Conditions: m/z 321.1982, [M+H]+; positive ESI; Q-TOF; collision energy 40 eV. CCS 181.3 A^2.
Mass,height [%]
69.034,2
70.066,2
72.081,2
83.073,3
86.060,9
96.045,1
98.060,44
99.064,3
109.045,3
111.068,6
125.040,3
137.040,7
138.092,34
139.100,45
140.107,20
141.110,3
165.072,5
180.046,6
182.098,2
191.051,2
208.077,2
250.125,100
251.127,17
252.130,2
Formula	C18H25FN2O2
Smiles	CC(C)C1NCCC1C(=O)N1CCC(Oc2cccc(F)c2)C1
